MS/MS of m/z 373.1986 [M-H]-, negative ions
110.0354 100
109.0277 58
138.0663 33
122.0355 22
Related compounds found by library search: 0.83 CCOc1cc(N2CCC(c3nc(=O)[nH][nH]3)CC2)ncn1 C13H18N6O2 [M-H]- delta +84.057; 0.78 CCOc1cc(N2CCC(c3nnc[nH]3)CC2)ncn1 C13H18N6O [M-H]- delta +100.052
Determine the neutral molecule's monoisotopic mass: 374.2066
Determine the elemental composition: C18H26N6O3
What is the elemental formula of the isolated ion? C18H25N6O3-
Peak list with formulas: 122.0355 C5H4N3O-; 110.0354 C4H4N3O-
Unsaturation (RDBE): 9
Canonical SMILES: CCOc1cc(NCC2CC(=O)N(CCOC)C2c2cnn(C)c2)ncn1
Instrument: Orbitrap ID-X
Energy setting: NCE 60
